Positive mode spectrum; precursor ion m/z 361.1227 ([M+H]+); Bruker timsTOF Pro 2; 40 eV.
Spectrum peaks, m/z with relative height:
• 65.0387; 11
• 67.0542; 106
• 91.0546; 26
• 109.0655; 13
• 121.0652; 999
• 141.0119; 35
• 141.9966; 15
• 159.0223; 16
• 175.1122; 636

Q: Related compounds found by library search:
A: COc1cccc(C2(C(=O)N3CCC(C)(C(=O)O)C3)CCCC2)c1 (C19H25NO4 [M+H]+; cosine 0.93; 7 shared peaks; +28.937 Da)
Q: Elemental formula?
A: C18H20N2O4S
Q: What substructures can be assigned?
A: carboxylic acid, amide, methoxy, benzene ring, thiazole
Q: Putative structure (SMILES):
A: c1(OC)cccc(C2(C(=O)NCc3nc(C(=O)O)cs3)CCCC2)c1
